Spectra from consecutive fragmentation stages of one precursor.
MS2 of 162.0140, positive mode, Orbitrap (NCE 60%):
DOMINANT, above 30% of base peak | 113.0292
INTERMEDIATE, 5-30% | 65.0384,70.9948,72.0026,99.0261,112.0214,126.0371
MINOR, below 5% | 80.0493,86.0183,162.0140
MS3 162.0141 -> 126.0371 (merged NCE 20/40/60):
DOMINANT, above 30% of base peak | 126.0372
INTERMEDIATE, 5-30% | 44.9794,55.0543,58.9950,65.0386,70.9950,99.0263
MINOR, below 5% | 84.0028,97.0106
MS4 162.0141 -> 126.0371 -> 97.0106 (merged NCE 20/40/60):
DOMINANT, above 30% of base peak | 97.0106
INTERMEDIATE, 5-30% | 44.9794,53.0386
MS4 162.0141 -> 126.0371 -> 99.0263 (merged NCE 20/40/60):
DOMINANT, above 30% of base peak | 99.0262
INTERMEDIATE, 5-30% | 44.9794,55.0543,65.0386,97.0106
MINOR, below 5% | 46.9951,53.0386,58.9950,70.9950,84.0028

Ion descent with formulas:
C6H9ClNS+ -(ClH)-> C6H8NS+ -(CH3N)-> C5H5S+
C6H9ClNS+ -(ClH)-> C6H8NS+ -(CHN)-> C5H7S+
- Which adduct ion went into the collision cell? [M+H]+
- Molecular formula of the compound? C6H8ClNS
- Which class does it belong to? Organoheterocyclic compounds > Azoles > Thiazoles
- Putative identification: Clomethiazole
- SMILES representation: c1(CCCl)scnc1C
